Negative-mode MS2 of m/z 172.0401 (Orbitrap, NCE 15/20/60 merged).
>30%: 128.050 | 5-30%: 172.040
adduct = [M-H]-
formula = C10H7NO2
precursor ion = C10H6NO2-
fragments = 128.050 C9H6N-
class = Organoheterocyclic compounds > Quinolines and derivatives
groups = carboxylic acid, benzene ring, pyridine
name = Quinoline-3-carboxylic acid
smiles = O=C(O)c1cnc2ccccc2c1
reported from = Portulaca oleracea
